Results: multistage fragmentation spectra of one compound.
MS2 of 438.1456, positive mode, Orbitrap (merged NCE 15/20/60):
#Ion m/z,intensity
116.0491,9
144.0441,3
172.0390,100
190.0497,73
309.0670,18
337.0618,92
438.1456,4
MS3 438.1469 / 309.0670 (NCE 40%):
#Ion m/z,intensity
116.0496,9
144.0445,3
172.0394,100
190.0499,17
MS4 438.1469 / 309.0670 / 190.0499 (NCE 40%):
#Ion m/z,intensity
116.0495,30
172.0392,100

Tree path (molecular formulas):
C23H21FN3O5+, minus C6H11NO2 gives C17H10FN2O3+
Q: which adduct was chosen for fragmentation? [M+H]+. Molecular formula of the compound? C23H20FN3O5. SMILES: O=C(Cn1c(=O)n(-c2ccc(F)cc2)c(=O)c2oc3ccccc3c21)NCC1CCCO1.
